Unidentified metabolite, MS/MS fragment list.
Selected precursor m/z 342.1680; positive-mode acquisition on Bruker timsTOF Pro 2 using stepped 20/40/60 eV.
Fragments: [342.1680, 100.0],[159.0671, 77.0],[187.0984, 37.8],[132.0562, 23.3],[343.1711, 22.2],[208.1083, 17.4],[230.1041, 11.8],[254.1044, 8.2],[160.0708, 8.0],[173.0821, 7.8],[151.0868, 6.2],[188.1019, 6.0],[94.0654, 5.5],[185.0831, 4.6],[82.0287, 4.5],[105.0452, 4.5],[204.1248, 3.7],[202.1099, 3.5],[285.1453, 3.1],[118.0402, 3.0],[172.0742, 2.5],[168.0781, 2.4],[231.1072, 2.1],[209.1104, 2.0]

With [M+H]+ as the ion type, we get M = 342.1680 - 1.0073 = 341.1607.
Note: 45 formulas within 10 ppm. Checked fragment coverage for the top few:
C13H20FN7O3 -1.3 ppm, 87%
C16H19N7O2 +2.1 ppm, 90%
C15H23N3O6 +6.0 ppm, 87%
C16H19N7O2 accounts for the largest share of fragment intensity and is selected (+2.1 ppm, RDBE 11).
Fragment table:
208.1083 C10H14N3O2+, loss of C6H6N4
187.0984 C10H11N4+, loss of C6H9N3O2
173.0821 C9H9N4+, loss of C7H11N3O2
159.0671 C8H7N4+, loss of C8H13N3O2
132.0562 C7H6N3+, loss of C9H14N4O2
Parts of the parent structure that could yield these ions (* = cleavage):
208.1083 *C1CCN(c2cc(=O)n(C)c(=O)n2C)C1
187.0984 *CCC(C*)Nc1ncnn2cccc12
We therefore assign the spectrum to Cn1c(N2CCC(Nc3ncnn4cccc34)C2)cc(=O)n(C)c1=O, a compound of formula C16H19N7O2.
FYI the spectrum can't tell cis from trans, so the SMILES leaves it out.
